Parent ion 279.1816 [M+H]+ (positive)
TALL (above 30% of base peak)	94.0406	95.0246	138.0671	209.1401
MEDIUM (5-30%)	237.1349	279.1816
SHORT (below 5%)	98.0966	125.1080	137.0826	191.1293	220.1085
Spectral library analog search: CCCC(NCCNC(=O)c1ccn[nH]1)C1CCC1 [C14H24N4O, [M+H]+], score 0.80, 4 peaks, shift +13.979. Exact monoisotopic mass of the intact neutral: 278.1743. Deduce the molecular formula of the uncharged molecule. C14H22N4O2. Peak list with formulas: 209.1401 C10H17N4O+; 138.0671 C6H8N3O+; 95.0246 C4H3N2O+. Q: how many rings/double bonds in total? 6. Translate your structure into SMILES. CCCC1C(=O)NCCN1C(=O)c1ccnn1C(C)C. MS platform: Bruker timsTOF Pro 2. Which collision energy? 20/40/60 eV combined. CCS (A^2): 165.9.
